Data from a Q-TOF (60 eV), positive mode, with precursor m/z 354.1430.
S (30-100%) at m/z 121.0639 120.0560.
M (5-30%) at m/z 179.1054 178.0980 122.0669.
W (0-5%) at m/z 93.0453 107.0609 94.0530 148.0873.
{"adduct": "[M+H]+", "neutral_mass": "353.1351", "precursor_ion": "C17H19F3N3O2+", "fragments": "178.0980 C9H12N3O+, 120.0560 C6H6N3+, 93.0453 C5H5N2+", "formula": "C17H18F3N3O2", "rdbe": "9", "groups": "amide; alcohol; benzene ring; pyrrolidine; pyrazole; trifluoromethyl", "name": "1-(1,3-dimethyl-1H-pyrazole-5-carbonyl)-5-[3-(trifluoromethyl)phenyl]pyrrolidin-3-ol", "smiles": "Cc1cc(C(=O)N2CC(O)CC2c2cccc(C(F)(F)F)c2)n(C)n1"}
